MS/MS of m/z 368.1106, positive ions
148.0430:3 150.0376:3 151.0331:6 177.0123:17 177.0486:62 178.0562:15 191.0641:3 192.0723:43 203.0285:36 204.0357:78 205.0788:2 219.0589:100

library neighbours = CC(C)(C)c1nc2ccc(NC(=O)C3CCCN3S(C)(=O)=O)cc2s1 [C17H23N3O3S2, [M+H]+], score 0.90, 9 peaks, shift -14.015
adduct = [M+H]+
candidate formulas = C16H21N3O3S2 (+2.4 ppm), C21H15F2NO3 (+3.6 ppm), C15H17N3O8 (+4.8 ppm), C21H13N5O2 (-9.8 ppm); 112 CHNOPSFCl formulas within 10 ppm
formula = C16H21N3O3S2
fragments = 219.0589 C11H11N2OS+, 204.0357 C10H8N2OS+, 203.0285 C10H7N2OS+, 192.0723 C10H12N2S+, 177.0486 C9H9N2S+
rdbe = 8
smiles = CC(C)c1nc2ccc(NC(=O)C3CCCN3S(C)(=O)=O)cc2s1
instrument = Bruker timsTOF Pro 2
collision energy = 60 eV
ccs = 190.6
